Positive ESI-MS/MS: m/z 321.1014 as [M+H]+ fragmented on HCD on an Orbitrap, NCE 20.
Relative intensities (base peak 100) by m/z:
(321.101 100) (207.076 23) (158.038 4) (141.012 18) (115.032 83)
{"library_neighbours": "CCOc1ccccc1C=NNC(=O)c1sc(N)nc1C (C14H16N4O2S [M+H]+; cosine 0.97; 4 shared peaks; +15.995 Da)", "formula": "C14H16N4O3S", "smiles": "COc1cccc(C=NNC(=O)c2sc(N)nc2C)c1OC"}
